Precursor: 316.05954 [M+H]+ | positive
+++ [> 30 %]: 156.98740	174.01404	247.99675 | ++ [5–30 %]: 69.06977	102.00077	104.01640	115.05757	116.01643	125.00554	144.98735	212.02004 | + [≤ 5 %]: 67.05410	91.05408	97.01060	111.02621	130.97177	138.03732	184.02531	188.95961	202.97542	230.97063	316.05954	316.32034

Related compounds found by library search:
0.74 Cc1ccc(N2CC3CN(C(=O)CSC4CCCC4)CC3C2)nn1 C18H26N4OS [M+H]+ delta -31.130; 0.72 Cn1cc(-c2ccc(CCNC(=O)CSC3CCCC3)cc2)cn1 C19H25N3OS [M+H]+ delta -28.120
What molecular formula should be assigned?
C14H18ClNOS2
Parent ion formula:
C14H19ClNOS2+
Functional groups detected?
amide; thioether; thiophene; aryl chloride
Compound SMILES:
O=C(CSC1CCCC1)N1CCc2sc(Cl)cc2C1
Which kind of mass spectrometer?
Orbitrap ID-X
CE:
NCE 30%
